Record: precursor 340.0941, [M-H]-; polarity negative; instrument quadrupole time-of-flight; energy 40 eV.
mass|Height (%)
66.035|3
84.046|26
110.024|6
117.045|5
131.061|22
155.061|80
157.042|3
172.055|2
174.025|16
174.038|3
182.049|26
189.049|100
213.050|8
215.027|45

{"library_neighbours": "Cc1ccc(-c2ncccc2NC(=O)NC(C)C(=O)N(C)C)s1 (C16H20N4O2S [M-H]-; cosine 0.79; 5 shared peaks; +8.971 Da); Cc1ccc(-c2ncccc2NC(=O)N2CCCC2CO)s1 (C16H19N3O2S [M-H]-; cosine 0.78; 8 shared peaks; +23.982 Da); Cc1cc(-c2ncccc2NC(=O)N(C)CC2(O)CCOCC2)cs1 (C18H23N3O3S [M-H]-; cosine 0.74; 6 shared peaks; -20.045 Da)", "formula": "C15H17F2N3O2S", "fragments": "189.049 C10H9N2S-; 110.024 C5H4NO2-; 84.046 C4H6NO-", "smiles": "Cc1ccc(-c2ncccc2NC(=O)N(CCO)CC(F)F)s1"}
